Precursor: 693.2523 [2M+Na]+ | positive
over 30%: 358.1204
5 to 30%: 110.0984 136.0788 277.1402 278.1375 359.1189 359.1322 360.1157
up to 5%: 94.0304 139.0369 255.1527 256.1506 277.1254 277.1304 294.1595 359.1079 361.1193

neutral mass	335.1304
formula	C16H21N3O3S
fragments	94.0304 C5H4NO+
groups	amide, sulfonamide, benzene ring
name	1-(propan-2-yl)-N-{[4-(sulfamoylmethyl)phenyl]methyl}-1H-pyrrole-2-carboxamide
smiles	CC(C)n1cccc1C(=O)NCc1ccc(CS(N)(=O)=O)cc1
instrument	Bruker timsTOF Pro 2
collision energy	60 eV
ccs	237.8
